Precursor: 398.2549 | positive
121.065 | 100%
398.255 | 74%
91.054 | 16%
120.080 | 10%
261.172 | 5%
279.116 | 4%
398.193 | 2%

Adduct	[M+H]+
Formula	C22H31N5O2
Fragments	121.065 C8H9O+; 120.080 C8H10N+; 91.054 C7H7+
Diagnostic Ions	121.065 = methoxybenzyl; 91.054 = benzyl/tropylium
Smiles	c1(NCC)cc(N2CCC(CCC(=O)NCc3ccc(OC)cc3)CC2)ncn1
Name	3-{1-[6-(ETHYLAMINO)PYRIMIDIN-4-YL]PIPERIDIN-4-YL}-N-[(4-METHOXYPHENYL)METHYL]PROPANAMIDE
Instrument	Orbitrap ID-X
Collision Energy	stepped or merged NCE 20/45/60
